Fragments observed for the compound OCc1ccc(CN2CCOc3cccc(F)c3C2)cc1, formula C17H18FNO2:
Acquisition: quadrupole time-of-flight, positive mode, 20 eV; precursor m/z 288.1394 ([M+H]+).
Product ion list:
MZ | 77.040 | 91.055 | 93.071 | 121.066 | 146.097 | 166.068 | 168.083 | 288.140
int | 2 | 2 | 9 | 100 | 2 | 6 | 3 | 42
assignment | - | - | - | - | - | C9H9FNO+ | C9H11FNO+ | C17H19FNO2+
